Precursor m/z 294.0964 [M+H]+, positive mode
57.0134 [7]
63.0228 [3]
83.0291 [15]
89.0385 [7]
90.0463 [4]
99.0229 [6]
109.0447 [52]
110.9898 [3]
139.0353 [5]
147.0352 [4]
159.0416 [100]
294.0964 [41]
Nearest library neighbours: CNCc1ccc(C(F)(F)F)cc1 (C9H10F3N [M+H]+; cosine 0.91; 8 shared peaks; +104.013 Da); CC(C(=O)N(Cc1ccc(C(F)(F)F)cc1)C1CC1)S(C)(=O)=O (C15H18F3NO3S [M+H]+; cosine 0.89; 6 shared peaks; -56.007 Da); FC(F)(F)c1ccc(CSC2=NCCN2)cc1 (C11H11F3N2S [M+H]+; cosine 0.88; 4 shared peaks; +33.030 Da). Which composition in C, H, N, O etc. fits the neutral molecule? C13H10F3N5. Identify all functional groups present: benzene ring; pyrazole; pyrimidine; trifluoromethyl. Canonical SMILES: FC(F)(F)c1cccc(CNc2ncnc3[nH]ncc23)c1. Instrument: Orbitrap ID-X, MSn scans merged into one pseudo-MS2. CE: stepped or merged NCE 20/40/45/60.
